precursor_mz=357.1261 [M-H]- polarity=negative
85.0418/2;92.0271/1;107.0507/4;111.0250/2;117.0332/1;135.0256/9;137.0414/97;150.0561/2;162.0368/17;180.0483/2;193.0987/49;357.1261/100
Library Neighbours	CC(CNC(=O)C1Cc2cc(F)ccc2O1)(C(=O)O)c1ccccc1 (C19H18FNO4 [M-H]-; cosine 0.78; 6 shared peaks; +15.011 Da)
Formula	C19H19FN2O4
Smiles	c1(C(=O)NCCNC(=O)C2Cc3cc(F)ccc3O2)cccc(OC)c1
Instrument	Bruker timsTOF Pro 2
Collision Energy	20/40/60 eV combined
Ccs	181.8
